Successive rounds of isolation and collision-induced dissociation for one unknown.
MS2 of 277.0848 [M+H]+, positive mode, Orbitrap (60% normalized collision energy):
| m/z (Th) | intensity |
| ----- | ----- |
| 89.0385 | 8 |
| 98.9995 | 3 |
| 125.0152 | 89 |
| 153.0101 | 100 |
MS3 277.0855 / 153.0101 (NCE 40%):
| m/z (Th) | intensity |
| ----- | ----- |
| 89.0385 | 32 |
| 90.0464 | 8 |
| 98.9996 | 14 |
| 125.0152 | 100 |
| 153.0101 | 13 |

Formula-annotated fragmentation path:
C13H14ClN4O+, minus C5H8N4 gives C8H6ClO+
FORMULA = C13H13ClN4O
SMILES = Cc1cccc(C(=O)N2CCn3cnnc3C2)c1Cl
